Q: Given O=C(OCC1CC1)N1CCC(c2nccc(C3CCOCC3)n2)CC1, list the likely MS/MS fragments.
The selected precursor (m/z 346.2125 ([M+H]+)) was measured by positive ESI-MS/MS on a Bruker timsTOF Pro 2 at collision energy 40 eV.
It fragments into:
148.0997 10 C9H12N2+
185.1075 6 C12H13N2+
201.1392 7 C13H17N2+
205.1339 7 C12H17N2O+
213.1389 9 C14H17N2+
217.1337 12 C13H17N2O+
218.1327 5
229.1336 6 C14H17N2O+
231.1496 100 C14H19N2O+
244.1452 12 C14H18N3O+
246.1606 43 C14H20N3O+
248.1759 45 C14H22N3O+
256.1448 10 C15H18N3O+
260.1760 6 C15H22N3O+
274.1552 41 C15H20N3O2+
300.2072 7 C18H26N3O+
CCS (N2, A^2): 182.4
